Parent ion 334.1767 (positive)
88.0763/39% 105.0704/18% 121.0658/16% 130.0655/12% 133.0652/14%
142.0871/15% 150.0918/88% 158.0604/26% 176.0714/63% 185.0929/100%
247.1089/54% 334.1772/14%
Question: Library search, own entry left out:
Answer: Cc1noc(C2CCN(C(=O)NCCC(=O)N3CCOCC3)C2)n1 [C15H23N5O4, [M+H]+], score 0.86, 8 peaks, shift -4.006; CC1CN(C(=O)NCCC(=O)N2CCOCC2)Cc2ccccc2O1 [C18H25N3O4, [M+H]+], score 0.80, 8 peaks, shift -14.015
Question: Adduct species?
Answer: [M+H]+
Question: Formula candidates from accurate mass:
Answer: C17H23N3O4 (+1.7 ppm), C14H27ClF3NO2 (+3.5 ppm), C18H24FN3S (+5.8 ppm); 32 CHNOPSFCl formulas within 10 ppm
Question: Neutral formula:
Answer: C17H23N3O4
Question: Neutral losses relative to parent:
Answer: C4H9NO (morpholine) to 247.1089
Question: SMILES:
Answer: O=C(CCNC(=O)N1CCc2ccc(O)cc2C1)N1CCOCC1
Question: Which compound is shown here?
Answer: 7-hydroxy-N-[3-(morpholin-4-yl)-3-oxopropyl]-1,2,3,4-tetrahydroisoquinoline-2-carboxamide
Question: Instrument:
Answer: Bruker timsTOF Pro 2
Question: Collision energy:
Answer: stepped 20/40/60 eV
Question: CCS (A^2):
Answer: 186.4
